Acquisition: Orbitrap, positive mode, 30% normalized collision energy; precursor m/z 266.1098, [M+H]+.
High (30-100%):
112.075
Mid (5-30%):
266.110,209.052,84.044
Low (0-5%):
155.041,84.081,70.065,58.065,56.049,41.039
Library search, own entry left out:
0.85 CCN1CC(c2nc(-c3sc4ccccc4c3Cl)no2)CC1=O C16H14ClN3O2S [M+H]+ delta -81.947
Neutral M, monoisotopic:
265.1027
Candidate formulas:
C13H13F2N3O (-0.5 ppm), C5H15ClF3N7 (-1.6 ppm), C10H20ClN3OS (+3.6 ppm), C10H14F3N3O2 (-4.9 ppm); 9 CHNOPSFCl formulas within 5 ppm
Which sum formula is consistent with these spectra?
C13H13F2N3O
Fragmentation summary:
209.052 C10H7F2N2O+, 112.075 C6H10NO+, 84.044 C4H6NO+
Key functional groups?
amide, benzene ring, imidazole, aryl fluoride
Identify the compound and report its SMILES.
O=C(CCn1cnc2cc(F)c(F)cc21)NC1CC1
